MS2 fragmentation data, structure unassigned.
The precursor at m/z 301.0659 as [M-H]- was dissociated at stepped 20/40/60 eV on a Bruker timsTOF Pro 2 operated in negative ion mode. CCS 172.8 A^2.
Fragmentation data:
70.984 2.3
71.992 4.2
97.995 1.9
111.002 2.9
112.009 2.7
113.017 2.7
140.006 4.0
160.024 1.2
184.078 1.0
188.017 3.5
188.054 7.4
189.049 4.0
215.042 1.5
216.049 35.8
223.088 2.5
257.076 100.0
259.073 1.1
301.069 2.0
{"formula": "C15H14N2O3S", "name": "2-{[(1-phenylcyclopropyl)formamido]methyl}-1,3-thiazole-4-carboxylic acid", "smiles": "O=C(O)c1csc(CNC(=O)C2(c3ccccc3)CC2)n1"}
